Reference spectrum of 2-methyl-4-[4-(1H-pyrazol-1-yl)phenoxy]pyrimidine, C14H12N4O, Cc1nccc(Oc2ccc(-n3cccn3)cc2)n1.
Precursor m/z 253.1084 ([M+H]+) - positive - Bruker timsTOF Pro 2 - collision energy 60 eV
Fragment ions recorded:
high | 89.0393 116.0501 117.0473 142.0531
mid | 75.0238 90.0347 102.0346 114.0346 115.0423 115.0554
low | 63.0238 70.0296 77.0391 88.0316 111.0563 130.0656
Ion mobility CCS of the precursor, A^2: 164.1
